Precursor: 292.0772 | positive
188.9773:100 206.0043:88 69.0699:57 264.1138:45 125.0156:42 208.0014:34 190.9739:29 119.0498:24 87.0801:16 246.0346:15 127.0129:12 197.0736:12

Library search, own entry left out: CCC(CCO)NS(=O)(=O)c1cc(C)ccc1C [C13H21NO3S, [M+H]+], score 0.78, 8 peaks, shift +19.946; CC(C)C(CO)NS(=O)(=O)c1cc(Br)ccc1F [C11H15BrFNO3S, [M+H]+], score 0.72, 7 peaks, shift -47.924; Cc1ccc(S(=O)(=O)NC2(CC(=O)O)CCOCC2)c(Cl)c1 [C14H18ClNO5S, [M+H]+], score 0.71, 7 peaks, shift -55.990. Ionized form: [M+H]+. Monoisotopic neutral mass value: 291.0696. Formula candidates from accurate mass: C7H15F2N3O5S (-0.4 ppm), C12H18ClNO3S (+1.1 ppm), C8H11F2N7OS (-5.0 ppm); 47 CHNOPSFCl formulas within 10 ppm. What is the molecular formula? C12H18ClNO3S. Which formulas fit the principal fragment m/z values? 246.0346 C10H13ClNO2S+, 206.0043 C7H9ClNO2S+, 188.9773 C7H6ClO2S+, 125.0156 C7H6Cl+, 87.0801 C5H11O+, 69.0699 C5H9+. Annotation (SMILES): CCC(CCO)NS(=O)(=O)c1cccc(Cl)c1C. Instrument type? Bruker timsTOF Pro 2. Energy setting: 20 eV. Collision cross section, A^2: 159.0.
